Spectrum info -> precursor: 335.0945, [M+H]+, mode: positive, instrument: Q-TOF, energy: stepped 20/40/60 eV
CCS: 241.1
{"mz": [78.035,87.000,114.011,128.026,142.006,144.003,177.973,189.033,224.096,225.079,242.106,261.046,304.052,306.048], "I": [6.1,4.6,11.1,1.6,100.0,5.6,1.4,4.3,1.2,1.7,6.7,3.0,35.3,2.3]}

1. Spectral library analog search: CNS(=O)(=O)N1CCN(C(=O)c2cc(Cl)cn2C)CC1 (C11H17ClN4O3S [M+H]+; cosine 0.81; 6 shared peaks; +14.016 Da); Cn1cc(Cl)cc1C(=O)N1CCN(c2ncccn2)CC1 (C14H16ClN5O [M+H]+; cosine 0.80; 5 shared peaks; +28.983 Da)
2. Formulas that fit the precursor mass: C11H17F3O8 (-1.0 ppm), C12H19ClN4O3S (+1.7 ppm), C11H21Cl2FN2O4 (+2.9 ppm); 95 CHNOPSFCl formulas within 10 ppm
3. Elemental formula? C12H19ClN4O3S
4. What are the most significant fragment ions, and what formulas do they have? 304.052 C11H15ClN3O3S+; 242.106 C11H17ClN3O+; 189.033 C6H9N2O3S+; 142.006 C6H5ClNO+; 78.035 C5H4N+
5. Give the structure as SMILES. CNS(=O)(=O)NC1CCN(C(=O)c2cc(Cl)cn2C)CC1
